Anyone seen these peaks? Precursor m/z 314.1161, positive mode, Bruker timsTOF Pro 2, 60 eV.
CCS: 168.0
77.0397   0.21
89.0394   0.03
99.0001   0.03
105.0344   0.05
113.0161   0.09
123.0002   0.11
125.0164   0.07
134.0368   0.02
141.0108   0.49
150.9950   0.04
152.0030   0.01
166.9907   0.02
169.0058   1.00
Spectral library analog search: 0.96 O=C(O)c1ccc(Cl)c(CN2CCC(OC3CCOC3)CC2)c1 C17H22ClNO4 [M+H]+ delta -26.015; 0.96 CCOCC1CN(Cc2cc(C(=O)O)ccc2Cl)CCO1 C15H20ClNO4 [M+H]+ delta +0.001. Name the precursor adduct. [M+H]+. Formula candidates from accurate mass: C16H15F4NO (-0.5 ppm), C14H20FN3S2 (+1.8 ppm), C15H20ClNO4 (+2.4 ppm), C19H14F3N (+3.2 ppm), C14H17F2N3OS (+8.9 ppm); 44 CHNOPSFCl formulas within 10 ppm. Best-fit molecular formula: C15H20ClNO4. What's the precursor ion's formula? C15H21ClNO4+. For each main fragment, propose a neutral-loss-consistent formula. 169.0058 C8H6ClO2+; 141.0108 C7H6ClO+; 123.0002 C7H4Cl+; 113.0161 C6H6Cl+; 77.0397 C6H5+. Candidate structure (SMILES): COCC1(C)CN(Cc2cc(C(=O)O)ccc2Cl)CCO1.
